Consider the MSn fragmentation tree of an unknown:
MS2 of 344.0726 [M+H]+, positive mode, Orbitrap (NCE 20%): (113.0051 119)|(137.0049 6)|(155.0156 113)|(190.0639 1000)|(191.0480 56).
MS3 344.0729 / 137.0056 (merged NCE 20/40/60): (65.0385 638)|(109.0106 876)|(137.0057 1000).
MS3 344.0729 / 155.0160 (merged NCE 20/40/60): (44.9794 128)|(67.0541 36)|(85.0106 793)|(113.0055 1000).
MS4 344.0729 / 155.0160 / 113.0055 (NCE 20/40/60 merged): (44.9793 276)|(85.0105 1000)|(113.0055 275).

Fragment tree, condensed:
C13H18N3O4S2+, minus C6H13N3O3S gives C7H5OS+
C13H18N3O4S2+, minus C6H11N3O2S gives C7H7O2S+, minus C2H2O gives C5H5OS+
Question: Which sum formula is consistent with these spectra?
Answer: C13H17N3O4S2
Question: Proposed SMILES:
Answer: CCn1cc(S(=O)(=O)NC(CC(=O)O)c2ccsc2)nc1C
